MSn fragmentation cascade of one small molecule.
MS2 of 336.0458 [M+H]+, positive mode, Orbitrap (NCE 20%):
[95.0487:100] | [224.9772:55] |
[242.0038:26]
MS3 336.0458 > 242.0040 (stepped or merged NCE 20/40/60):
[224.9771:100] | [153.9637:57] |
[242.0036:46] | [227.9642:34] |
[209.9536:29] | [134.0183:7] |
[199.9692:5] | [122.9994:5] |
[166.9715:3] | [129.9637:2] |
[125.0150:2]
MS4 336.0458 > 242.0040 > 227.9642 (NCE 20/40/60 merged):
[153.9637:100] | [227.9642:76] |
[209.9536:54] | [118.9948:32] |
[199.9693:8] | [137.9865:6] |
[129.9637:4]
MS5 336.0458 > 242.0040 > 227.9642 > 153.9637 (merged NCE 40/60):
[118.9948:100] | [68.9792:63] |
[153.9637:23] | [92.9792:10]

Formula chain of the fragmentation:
C16H15ClNO3S+ -(C6H6O)-> C10H9ClNO2S+
1. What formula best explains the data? C16H14ClNO3S
2. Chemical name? 5-chloro-3-methoxy-N-[(5-methylfuran-2-yl)methyl]-1-benzothiophene-2-carboxamide
3. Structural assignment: Cc1ccc(CNC(=O)c2sc3ccc(Cl)cc3c2OC)o1
